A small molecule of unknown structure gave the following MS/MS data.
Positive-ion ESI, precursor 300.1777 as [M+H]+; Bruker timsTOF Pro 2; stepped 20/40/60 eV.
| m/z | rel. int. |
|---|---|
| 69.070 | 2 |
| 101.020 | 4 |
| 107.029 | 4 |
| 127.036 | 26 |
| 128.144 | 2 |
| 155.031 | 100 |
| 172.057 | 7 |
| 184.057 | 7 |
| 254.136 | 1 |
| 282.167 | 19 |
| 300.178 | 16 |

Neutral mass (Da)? 299.1697. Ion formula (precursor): C16H24F2NO2+. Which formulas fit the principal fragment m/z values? 282.167 C16H22F2NO+; 155.031 C8H5F2O+; 127.036 C7H5F2+. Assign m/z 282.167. C16H22F2NO+. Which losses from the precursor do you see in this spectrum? H2O (water) to 282.167. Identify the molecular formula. C16H23F2NO2. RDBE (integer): 5. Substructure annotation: amide; alcohol; benzene ring; aryl fluoride. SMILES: CCC(CC)(CCO)CNC(=O)c1cc(C)c(F)cc1F.
